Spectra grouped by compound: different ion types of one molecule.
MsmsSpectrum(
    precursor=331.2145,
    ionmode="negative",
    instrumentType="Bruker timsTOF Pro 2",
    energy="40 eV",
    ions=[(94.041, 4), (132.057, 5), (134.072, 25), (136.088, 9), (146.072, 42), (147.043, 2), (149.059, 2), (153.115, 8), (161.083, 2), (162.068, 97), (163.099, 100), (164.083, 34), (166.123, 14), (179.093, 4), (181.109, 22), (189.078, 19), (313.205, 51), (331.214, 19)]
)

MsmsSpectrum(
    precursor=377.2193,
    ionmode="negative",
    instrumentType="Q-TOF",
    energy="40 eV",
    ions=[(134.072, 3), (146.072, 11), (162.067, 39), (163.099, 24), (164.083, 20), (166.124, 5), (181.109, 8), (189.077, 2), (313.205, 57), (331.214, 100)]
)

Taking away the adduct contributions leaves 332.2218 from 331.2145 as [M-H]-, 332.2211 from 377.2193 as [M+HCOO]-.
1. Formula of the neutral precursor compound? C18H28N4O2
2. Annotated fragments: from the [M+HCOO]- precursor, 331.214 C18H27N4O2-; 313.205 C18H25N4O-; 164.083 C8H10N3O-; 163.099 C8H11N4-; 162.067 C8H8N3O-
3. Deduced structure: CC1(C)CCC(=CC(=O)NCC2CC(c3nnc[nH]3)CC2O)CC1
